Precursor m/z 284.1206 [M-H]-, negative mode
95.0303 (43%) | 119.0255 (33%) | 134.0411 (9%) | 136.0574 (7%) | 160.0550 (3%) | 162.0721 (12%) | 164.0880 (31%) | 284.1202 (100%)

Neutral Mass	285.1277
Formula	C16H16FN3O
Fragments	164.0880 C10H11FN-; 119.0255 C6H3N2O-; 95.0303 C6H4F-
Rdbe	10
Smiles	O=C(Nc1cccnc1)N1CCCC1c1ccc(F)cc1
Instrument	Bruker timsTOF Pro 2
Collision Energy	stepped 20/40/60 eV
Ccs	169.8
